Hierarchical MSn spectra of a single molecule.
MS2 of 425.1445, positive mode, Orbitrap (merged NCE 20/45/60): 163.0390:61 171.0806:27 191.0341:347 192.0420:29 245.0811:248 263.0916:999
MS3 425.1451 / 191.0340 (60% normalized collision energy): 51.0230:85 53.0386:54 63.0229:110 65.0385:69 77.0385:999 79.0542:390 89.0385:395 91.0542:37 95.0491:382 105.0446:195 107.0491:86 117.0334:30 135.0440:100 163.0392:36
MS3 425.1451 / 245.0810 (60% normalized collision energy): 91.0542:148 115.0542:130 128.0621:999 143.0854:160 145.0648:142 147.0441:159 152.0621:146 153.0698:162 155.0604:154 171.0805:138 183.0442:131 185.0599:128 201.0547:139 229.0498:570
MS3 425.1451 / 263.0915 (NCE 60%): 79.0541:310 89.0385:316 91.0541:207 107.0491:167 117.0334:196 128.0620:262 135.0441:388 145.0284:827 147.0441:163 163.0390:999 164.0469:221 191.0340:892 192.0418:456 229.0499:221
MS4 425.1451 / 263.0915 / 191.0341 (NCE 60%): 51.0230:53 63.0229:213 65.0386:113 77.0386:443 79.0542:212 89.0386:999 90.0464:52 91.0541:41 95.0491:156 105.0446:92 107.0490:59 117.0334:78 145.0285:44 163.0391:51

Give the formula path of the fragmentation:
C20H25O10+, minus C10H18O6 gives C10H7O4+
C20H25O10+, minus C6H12O6 gives C14H13O4+
C20H25O10+, minus C6H10O5 gives C14H15O5+, minus C4H8O gives C10H7O4+
Adduct	[M+H]+
Formula	C20H24O10
Class	Phenylpropanoids and polyketides > Coumarins and derivatives > Coumarin glycosides
Np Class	Shikimates and Phenylpropanoids; Coumarins; Furocoumarins
Smiles	CC(C)(O)C1Cc2cc3ccc(=O)oc3c(OC3OC(CO)C(O)C(O)C3O)c2O1
Name	Rutarin
Reported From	Atalantia racemosa
